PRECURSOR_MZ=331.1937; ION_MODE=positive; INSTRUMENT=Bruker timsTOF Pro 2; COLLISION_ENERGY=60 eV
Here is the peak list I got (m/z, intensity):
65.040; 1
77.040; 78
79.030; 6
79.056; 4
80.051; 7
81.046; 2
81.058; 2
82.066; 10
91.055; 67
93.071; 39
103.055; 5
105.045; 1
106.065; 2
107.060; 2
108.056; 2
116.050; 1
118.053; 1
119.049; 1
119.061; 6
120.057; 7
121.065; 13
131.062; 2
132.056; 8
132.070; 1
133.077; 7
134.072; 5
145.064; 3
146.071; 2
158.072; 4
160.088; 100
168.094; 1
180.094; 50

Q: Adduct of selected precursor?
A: [M+H]+
Q: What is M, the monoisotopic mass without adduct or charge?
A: 330.1856
Q: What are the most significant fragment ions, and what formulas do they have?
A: 180.094 C9H11FN3+, 134.072 C7H8N3+, 121.065 C8H9O+, 91.055 C7H7+, 82.066 C5H8N+
Q: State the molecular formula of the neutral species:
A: C18H23FN4O
Q: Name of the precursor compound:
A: {4-[({[(2S,4S)-4-fluoro-1-(pyrimidin-4-yl)pyrrolidin-2-yl]methyl}(methyl)amino)methyl]phenyl}methanol
Q: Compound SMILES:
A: c1cc(N2CC(F)CC2CN(C)Cc2ccc(CO)cc2)ncn1
